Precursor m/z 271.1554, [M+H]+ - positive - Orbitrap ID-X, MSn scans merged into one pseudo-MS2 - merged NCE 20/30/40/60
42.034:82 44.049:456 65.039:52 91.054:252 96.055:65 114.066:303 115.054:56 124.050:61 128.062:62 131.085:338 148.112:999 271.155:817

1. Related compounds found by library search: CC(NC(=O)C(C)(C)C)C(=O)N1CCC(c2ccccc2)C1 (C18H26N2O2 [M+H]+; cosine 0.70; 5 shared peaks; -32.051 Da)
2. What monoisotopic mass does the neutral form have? 270.1481
3. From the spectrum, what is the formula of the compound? C15H18N4O
4. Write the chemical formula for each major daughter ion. 148.112 C10H14N+; 131.085 C10H11+; 128.062 C10H8+; 124.050 C5H6N3O+; 96.055 C4H6N3+; 91.054 C7H7+; 44.049 C2H6N+; 42.034 C2H4N+
5. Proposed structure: C1(C)Cc2ccccc2CN1C(=O)Cc1n[nH]c(C)n1
